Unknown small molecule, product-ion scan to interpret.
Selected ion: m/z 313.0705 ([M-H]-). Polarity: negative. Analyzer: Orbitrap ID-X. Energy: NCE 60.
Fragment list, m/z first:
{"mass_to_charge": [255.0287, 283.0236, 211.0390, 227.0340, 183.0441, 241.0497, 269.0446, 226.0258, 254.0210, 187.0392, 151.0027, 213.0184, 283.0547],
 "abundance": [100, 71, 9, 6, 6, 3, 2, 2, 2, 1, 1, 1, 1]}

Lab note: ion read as [M-H]-, so M = 313.0705 + 1.0073 = 314.0778 Da.
Candidates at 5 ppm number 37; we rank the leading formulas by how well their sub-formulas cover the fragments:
C15H16F2O3S -3.3 ppm, 99%
C17H14O6 -4.0 ppm, 99%
C8H16FN4O6P -4.4 ppm, 98%
Tie-break: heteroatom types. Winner C17H14O6 (-4.0 ppm, RDBE 11); runner-up C15H16F2O3S needs more element kinds.
Which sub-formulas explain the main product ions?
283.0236 C15H7O6-, loss of C2H6
255.0287 C14H7O5-, loss of C3H6O
Matched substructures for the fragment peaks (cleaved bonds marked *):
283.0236 *Oc1ccc(-c2oc3cc(O)cc(O)c3c(=O)c2O*)cc1
Biosynthetic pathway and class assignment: Shikimates and Phenylpropanoids; Flavonoids
Identification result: Ermanin (C17H14O6) with SMILES COc1ccc(-c2oc3cc(O)cc(O)c3c(=O)c2OC)cc1.
